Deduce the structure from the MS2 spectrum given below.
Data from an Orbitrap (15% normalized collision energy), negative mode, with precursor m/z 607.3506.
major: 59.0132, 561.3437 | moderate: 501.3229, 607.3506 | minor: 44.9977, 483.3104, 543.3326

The [M+HCOO]- assignment implies a neutral mass of 607.3506 - 44.9982 = 562.3524 Da.
There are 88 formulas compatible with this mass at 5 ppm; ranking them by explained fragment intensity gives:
C33H46N4O4 +0.9 ppm, 48%
C26H43F5N8 -1.2 ppm, 48%
C32H50O8 +3.3 ppm, 48%
Result: C32H50O8 (+3.3 ppm, RDBE 8). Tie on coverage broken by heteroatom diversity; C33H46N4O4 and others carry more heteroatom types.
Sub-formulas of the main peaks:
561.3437 C32H49O8-, loss of formic acid from the adduct (CH2O2)
543.3326 C32H47O7-, loss of CH4O3
501.3229 C30H45O6-, loss of C3H6O4
483.3104 C30H43O5-, loss of C3H8O5
Confirmed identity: Cucurbitacin IIa, C32H50O8, CC(=O)OC(C)(C)CCC(=O)C(C)(O)C1C(O)CC2(C)C3CC=C4C(CC(O)C(O)C4(C)C)C3(C)C(=O)CC12C
To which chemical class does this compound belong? Cucurbitacins
